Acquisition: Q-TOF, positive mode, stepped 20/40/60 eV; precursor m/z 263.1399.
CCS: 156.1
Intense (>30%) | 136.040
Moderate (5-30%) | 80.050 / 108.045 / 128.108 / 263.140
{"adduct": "[M+H]+", "candidate_formulas": "C14H18N2O3 (+3.4 ppm), C13H23ClO3 (-3.6 ppm), C12H15FN6 (-6.1 ppm), C9H19ClN6O (+6.6 ppm), C9H18F4N2O2 (+8.3 ppm); 13 CHNOPSFCl formulas within 10 ppm", "formula": "C14H18N2O3", "fragments": "136.040 C7H6NO2+; 128.108 C7H14NO+; 108.045 C6H6NO+", "smiles": "Cc1ccc(C(=O)N2CCOC3CCCC32)c(=O)[nH]1"}
